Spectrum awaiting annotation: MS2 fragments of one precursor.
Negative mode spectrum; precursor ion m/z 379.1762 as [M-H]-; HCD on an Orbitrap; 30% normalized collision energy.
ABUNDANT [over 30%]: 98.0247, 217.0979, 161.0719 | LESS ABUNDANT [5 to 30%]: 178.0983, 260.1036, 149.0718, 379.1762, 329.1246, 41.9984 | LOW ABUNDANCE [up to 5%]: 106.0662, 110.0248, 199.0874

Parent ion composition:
C21H23N4O3-
Which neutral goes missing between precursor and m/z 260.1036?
C8H9N
Assigned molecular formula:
C21H24N4O3
Groups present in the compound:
amide, lactam, benzene ring, pyridine
Inferred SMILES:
O=C(CCNC(=O)C1CC(=O)N(Cc2ccccc2)C1)NCc1cccnc1
Which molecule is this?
3-[(1-benzyl-5-oxopyrrolidin-3-yl)formamido]-N-[(pyridin-3-yl)methyl]propanamide
